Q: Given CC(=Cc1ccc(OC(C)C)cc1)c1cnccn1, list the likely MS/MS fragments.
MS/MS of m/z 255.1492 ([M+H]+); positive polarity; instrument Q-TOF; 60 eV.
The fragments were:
Product m/z   rel. int. [%] ion
115.0546      100           C9H7+
211.0869      95            C13H11N2O+
195.0921      76            C13H11N2+
128.0606      65
197.0716      60            C12H9N2O+
169.0765      53            C11H9N2+
127.0546      52
77.0395       49            C6H5+
167.0725      48
183.0922      45            C12H11N2+
